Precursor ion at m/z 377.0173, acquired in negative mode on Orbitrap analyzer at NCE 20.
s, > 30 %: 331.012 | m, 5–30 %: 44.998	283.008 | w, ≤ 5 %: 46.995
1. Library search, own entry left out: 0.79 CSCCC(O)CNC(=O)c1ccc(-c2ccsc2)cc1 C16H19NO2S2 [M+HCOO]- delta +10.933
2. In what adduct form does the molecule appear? [M+HCOO]-
3. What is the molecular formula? C12H17BrN2O2S
4. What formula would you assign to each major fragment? 331.012 C12H16BrN2O2S-, 283.008 C11H12BrN2O2-
5. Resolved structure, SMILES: COC(CCSC)CNC(=O)c1cncc(Br)c1
